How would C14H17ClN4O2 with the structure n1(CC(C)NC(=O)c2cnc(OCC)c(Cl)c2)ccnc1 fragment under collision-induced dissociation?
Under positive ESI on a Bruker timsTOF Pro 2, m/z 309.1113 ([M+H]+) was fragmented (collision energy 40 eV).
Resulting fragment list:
(155.985 1.000) (C6H3ClNO2+) | (213.043 0.547) (C9H10ClN2O2+) | (184.017 0.153) (C8H7ClNO2+) |
(241.074 0.094) (C11H14ClN2O2+) | (127.990 0.089) (C5H3ClNO+)
